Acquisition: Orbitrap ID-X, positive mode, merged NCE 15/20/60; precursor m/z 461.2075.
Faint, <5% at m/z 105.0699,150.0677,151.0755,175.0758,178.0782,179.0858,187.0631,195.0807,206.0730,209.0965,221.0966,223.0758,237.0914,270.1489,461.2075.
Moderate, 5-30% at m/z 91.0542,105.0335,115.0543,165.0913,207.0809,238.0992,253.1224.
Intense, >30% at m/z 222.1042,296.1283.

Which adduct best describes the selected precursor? [M+H]+. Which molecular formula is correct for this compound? C27H28N2O5. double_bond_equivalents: 15. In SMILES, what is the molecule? COc1cc2c(cc1OC)C(c1ccccc1)N(C(=O)NC(Cc1ccccc1)C(=O)O)CC2.
